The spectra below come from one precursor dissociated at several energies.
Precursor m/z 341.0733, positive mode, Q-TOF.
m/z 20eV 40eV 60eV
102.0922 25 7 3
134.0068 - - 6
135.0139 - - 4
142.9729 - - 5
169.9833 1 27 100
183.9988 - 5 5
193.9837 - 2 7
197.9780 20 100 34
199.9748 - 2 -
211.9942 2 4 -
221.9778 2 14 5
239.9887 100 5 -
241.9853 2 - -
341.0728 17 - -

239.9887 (C10H7ClNO2S+) dominates at low energy and 169.9833 (C7H5ClNS+) at high energy.
How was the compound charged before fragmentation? [M+H]+. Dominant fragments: 239.9887 C10H7ClNO2S+; 221.9778 C10H5ClNOS+; 197.9780 C8H5ClNOS+; 169.9833 C7H5ClNS+; 102.0922 C5H12NO+. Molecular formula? C15H17ClN2O3S. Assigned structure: CC1COCCN1C(=O)CC1Sc2ccc(Cl)cc2NC1=O. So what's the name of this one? 6-chloro-2-[2-(3-methylmorpholin-4-yl)-2-oxoethyl]-3,4-dihydro-2H-1,4-benzothiazin-3-one.
